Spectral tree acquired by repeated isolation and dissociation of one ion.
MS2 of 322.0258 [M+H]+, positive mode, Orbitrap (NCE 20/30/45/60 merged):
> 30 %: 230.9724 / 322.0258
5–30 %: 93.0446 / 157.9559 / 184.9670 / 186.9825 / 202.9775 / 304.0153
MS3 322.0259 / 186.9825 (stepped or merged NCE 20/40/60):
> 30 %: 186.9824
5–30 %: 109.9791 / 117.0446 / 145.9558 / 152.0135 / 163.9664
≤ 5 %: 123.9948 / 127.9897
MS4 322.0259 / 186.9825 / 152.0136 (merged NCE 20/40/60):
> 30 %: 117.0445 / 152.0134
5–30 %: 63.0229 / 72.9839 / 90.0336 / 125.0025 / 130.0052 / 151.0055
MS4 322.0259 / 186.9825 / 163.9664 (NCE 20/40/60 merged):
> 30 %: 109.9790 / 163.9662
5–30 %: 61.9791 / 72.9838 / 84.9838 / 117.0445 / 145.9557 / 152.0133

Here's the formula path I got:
C13H10Cl2N5O+, minus C6H5N3O gives C7H5Cl2N2+, minus Cl gives C7H5ClN2+
- So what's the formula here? C13H9Cl2N5O
- Structure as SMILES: O=C(NNc1ccccn1)c1cn2cc(Cl)cc(Cl)c2n1
- Identity: 6,8-dichloro-N'-(2-pyridinyl)imidazo[1,2-a]pyridine-2-carbohydrazide
